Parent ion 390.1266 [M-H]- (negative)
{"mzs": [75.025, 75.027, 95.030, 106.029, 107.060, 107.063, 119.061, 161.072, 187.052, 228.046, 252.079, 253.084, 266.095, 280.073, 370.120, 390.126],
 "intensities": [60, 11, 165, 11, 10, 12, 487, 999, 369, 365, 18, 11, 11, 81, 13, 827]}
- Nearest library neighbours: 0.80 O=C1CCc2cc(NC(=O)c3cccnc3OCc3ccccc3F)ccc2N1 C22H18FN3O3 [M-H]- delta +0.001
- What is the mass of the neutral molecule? 391.1332
- Formula: C22H18FN3O3
- Product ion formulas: 280.073 C15H10N3O3-, 228.046 C13H7FNO2-, 187.052 C10H7N2O2-, 161.072 C9H9N2O-, 119.061 C7H7N2-, 95.030 C6H4F-, 75.025 C6H3-
- What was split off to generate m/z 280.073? C7H7F
- Annotation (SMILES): O=C1CCc2ccc(NC(=O)c3cccnc3OCc3ccccc3F)cc2N1
- MS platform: Bruker timsTOF Pro 2
- CE: stepped 20/40/60 eV
- CCS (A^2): 198.8
